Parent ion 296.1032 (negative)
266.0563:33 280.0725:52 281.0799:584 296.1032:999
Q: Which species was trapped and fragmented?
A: [M-H]-
Q: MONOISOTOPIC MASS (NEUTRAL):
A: 297.1113
Q: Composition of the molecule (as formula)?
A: C16H15N3O3
Q: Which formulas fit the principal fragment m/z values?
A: 281.0799 C15H11N3O3-, 280.0725 C15H10N3O3-, 266.0563 C14H8N3O3-
Q: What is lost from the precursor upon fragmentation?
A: CH3 (a methyl radical) to 281.0799
Q: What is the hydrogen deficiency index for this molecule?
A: 11
Q: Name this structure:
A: whi-p180
Q: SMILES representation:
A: COc1cc2ncnc(Nc3cccc(O)c3)c2cc1OC
Q: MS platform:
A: Orbitrap ID-X
Q: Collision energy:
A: 20% (normalized)
